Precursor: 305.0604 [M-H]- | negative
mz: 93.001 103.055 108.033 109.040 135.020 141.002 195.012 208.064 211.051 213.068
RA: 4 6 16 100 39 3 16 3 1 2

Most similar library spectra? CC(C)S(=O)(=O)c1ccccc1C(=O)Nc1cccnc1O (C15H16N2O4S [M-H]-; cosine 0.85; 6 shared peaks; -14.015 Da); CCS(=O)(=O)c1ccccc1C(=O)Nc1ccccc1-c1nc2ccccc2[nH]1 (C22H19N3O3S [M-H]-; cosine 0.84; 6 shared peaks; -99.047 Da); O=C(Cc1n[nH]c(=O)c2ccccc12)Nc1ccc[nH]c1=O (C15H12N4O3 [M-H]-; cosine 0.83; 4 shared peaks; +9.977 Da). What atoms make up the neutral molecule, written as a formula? C14H14N2O4S. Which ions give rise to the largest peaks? 195.012 C9H7O3S-; 135.020 C6H3N2O2-; 109.040 C5H5N2O-. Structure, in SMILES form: CCS(=O)(=O)c1ccccc1C(=O)Nc1cnccc1O. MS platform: Bruker timsTOF Pro 2. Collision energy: 40 eV. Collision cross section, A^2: 165.9.
